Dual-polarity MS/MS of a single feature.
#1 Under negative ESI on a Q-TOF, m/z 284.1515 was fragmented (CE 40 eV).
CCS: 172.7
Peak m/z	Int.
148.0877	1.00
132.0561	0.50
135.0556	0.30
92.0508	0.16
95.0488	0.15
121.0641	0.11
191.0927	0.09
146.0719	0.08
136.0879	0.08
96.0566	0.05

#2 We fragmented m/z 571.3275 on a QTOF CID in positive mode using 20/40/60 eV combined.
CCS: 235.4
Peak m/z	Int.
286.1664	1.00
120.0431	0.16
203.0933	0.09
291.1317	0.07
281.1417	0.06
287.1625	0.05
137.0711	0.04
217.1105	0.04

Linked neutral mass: 285.1588 from 284.1515 as [M-H]-; 285.1601 from 571.3275 as [2M+H]+
{"formula": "C15H19N5O", "fragments": "from the [2M+H]+ precursor, 286.1664 C15H20N5O+; 137.0711 C7H9N2O+; 120.0431 C7H6NO+", "smiles": "Cc1ccc(C(=O)N2CCCCC2c2n[nH]c(C)n2)cn1"}
